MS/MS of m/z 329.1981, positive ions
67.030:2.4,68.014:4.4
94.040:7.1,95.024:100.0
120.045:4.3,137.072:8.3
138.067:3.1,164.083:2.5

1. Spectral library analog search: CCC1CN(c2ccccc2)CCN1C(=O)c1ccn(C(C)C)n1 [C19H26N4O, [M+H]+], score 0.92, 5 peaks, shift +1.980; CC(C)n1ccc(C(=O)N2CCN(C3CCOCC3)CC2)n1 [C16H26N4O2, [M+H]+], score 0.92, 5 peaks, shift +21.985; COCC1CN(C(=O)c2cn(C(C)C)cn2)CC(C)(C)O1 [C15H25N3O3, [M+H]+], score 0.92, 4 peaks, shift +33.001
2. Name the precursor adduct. [M+H]+
3. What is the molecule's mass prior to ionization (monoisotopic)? 328.1899
4. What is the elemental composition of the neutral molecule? C18H24N4O2
5. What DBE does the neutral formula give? 9
6. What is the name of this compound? 1-(2-methoxyphenyl)-4-[1-(propan-2-yl)-1H-imidazole-4-carbonyl]piperazine
7. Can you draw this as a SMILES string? COc1ccccc1N1CCN(C(=O)c2cn(C(C)C)cn2)CC1
8. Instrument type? Bruker timsTOF Pro 2
9. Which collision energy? 60 eV
10. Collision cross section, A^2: 185.8
